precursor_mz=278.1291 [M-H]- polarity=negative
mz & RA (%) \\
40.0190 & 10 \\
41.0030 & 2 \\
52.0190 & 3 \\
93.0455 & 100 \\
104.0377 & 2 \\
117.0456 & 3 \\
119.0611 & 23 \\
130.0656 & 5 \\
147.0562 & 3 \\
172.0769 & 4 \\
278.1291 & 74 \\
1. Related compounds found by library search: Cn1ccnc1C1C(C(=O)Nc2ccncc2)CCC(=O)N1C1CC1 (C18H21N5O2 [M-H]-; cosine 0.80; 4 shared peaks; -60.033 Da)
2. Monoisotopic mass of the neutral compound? 279.1372
3. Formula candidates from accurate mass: C7H15F2N9O (-1.4 ppm), C12H17F4N3 (+1.8 ppm), C17H17N3O (-2.8 ppm); 7 CHNOPSFCl formulas within 5 ppm
4. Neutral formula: C17H17N3O
5. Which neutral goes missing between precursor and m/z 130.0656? C8H8N2O
6. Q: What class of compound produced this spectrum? N-alkylindoles
7. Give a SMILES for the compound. Cn1cc(C(=O)C2CCc3nc[nH]c3C2)c2ccccc21
8. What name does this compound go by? Ramosetron
9. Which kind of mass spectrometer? Orbitrap ID-X, MSn scans merged into one pseudo-MS2
10. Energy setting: NCE 20/30/40/60 merged
